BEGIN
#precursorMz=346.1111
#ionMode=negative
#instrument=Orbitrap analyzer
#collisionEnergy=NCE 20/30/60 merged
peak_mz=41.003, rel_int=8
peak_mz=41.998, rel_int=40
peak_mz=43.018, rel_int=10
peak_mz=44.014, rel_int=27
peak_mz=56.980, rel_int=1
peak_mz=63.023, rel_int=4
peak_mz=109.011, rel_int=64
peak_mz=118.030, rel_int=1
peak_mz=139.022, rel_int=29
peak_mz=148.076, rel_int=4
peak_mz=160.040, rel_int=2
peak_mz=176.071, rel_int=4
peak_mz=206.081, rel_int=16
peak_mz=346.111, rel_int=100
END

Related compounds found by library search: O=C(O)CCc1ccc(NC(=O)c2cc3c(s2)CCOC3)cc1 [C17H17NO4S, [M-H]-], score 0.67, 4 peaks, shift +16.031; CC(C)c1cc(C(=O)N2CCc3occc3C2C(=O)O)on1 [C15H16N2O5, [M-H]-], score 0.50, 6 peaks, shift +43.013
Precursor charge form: [M-H]-
Neutral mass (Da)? 347.1191
Which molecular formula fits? C18H21NO4S
Deduce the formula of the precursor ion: C18H20NO4S-
Top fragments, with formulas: 206.081 C11H12NO3-, 139.022 C7H7OS-, 109.011 C6H5S-, 44.014 CH2NO-, 41.998 CNO-
Diagnostic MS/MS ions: 41.998 = cyanate
Structure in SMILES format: COc1ccc(C(CCO)NC(=O)c2cc3c(s2)CCOC3)cc1
Give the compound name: N-[3-hydroxy-1-(4-methoxyphenyl)propyl]-4H,6H,7H-thieno[3,2-c]pyran-2-carboxamide
